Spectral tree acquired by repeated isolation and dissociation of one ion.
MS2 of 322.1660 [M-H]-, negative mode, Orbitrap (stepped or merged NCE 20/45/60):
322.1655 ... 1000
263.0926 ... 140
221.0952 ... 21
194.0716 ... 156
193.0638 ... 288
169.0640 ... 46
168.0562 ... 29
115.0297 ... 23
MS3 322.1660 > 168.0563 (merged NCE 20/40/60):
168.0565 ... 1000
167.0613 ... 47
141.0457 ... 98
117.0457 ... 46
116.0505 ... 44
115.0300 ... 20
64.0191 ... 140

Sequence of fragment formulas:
C18H20N5O- -(C8H14N2O)-> C10H6N3-
What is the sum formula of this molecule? C18H21N5O. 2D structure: CC(CN(C)C)NC(=O)c1cccc2[nH]c(-c3ccncc3)nc12.
